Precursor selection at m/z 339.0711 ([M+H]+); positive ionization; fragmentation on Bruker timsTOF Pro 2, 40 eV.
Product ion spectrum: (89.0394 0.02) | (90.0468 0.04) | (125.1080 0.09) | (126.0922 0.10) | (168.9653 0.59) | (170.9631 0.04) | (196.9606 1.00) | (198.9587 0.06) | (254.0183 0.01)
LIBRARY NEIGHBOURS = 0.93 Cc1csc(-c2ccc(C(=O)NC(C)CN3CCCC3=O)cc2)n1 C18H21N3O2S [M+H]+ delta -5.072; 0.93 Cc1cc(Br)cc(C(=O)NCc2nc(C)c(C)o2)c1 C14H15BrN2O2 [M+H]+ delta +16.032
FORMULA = C15H19BrN2O2
PRECURSOR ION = C15H20BrN2O2+
FRAGMENTS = 196.9606 C8H6BrO+, 168.9653 C7H6Br+, 126.0922 C7H12NO+
RDBE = 7
SMILES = Cc1c(Br)cccc1C(=O)NC(C)CN1CCCC1=O
